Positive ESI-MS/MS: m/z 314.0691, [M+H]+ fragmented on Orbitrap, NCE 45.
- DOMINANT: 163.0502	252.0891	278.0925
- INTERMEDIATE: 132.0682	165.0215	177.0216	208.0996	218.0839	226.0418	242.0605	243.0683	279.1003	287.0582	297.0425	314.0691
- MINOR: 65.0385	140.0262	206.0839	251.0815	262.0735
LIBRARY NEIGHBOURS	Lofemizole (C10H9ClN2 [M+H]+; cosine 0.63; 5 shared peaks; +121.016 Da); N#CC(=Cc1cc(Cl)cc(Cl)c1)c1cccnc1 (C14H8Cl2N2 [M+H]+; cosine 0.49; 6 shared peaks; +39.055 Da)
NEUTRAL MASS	313.0618
FORMULA	C16H12ClN3O2
FRAGMENTS	297.0425 C16H10ClN2O2+, 279.1003 C16H13N3O2+, 278.0925 C16H12N3O2+, 218.0839 C15H10N2+, 177.0216 C9H6ClN2+
CLASS	Azoles / Pyrazoles
SMILES	Nc1c(-c2ccc(Cl)cc2)cnn1-c1ccc(C(=O)O)cc1
NAME	4-[5-amino-4-(4-chlorophenyl)-1H-pyrazol-1-yl]benzoic acid
